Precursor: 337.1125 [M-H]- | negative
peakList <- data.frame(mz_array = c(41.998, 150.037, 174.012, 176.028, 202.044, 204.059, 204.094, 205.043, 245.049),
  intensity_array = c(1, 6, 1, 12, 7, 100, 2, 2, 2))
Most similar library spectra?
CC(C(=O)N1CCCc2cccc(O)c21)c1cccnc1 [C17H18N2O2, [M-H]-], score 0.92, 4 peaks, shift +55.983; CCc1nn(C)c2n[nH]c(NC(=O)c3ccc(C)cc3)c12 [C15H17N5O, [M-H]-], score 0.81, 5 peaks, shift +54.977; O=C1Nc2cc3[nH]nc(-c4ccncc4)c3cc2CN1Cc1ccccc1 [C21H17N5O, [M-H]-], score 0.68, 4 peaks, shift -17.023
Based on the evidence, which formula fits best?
C18H18N4OS
Output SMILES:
c12c(sc3ncnc(NNC(=O)c4ccccc4C)c13)CCCC2
Which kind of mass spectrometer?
Orbitrap ID-X
Energy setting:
NCE 60%
